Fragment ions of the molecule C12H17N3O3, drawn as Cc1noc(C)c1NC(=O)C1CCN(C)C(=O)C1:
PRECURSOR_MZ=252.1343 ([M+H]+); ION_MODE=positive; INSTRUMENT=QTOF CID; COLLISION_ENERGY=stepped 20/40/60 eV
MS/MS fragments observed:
>30%	112.077, 140.071, 252.135
5-30%	84.081, 94.065, 96.045, 113.074, 122.061, 209.129, 210.125, 221.093
<5%	98.060, 139.087
